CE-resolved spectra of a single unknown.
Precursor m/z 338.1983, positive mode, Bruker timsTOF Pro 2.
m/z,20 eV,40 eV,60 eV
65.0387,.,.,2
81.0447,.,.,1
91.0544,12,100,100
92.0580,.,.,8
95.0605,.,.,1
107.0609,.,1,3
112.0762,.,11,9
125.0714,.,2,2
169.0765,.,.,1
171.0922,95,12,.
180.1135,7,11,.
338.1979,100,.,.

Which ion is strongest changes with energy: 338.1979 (C19H24N5O+) at the low end, 91.0544 (C7H7+) at the high end.
Question: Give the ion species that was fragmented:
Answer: [M+H]+
Question: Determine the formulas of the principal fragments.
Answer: 180.1135 C9H14N3O+, 171.0922 C11H11N2+, 112.0762 C6H10NO+, 91.0544 C7H7+
Question: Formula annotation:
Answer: C19H23N5O
Question: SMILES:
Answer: c1ccc(Cn2ccnc2CN2CCOC(Cn3cccn3)C2)cc1
